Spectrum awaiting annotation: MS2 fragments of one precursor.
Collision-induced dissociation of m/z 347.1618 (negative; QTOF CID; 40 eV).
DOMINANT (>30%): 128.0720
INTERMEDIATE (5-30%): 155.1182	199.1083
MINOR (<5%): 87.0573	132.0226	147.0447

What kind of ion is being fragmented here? [M-H]-
Calculate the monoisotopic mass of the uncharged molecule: 348.1685
Annotate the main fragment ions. 199.1083 C9H15N2O3-; 155.1182 C8H15N2O-; 128.0720 C6H10NO2-
Which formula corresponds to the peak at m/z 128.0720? C6H10NO2-
Q: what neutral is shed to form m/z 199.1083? C9H8O2
What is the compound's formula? C18H24N2O5
Which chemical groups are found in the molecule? carboxylic acid; amide; methoxy; benzene ring; piperidine
Annotation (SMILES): COc1ccccc1CC(=O)N(C)CC(=O)N1CCC(C(=O)O)CC1
